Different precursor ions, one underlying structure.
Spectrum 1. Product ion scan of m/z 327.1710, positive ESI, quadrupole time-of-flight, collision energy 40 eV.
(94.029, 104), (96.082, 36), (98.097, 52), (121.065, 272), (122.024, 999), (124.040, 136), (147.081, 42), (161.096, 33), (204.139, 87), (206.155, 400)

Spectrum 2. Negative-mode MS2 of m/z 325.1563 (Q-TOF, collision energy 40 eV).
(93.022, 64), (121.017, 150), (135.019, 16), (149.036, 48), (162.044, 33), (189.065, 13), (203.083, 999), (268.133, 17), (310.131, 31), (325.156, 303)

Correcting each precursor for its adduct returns 326.1637 from 327.1710 as [M+H]+; 326.1636 from 325.1563 as [M-H]-.
formula	C19H22N2O3
fragments	from the [M-H]- precursor, 203.083 C11H11N2O2-; 162.044 C8H6N2O2-; 149.036 C7H5N2O2-; 121.017 C6H3NO2-; 93.022 C5H3NO-
name	5-{4-[(4-methoxyphenyl)methyl]piperidine-1-carbonyl}pyridin-2-ol
smiles	COc1ccc(CC2CCN(C(=O)c3ccc(O)nc3)CC2)cc1
